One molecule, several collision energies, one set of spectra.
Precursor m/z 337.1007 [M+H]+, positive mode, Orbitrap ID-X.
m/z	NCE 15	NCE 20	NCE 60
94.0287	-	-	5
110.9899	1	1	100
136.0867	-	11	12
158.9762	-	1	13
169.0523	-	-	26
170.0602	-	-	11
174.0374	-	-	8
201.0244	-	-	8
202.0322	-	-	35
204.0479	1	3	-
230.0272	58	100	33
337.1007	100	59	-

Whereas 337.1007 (C19H17N2O2S+) is the most intense fragment under gentle conditions, 110.9899 (C5H3OS+) prevails under harsh ones.
{"formula": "C19H16N2O2S", "smiles": "Cc1cccc(NC(=O)c2cccc(NC(=O)c3cccs3)c2)c1"}
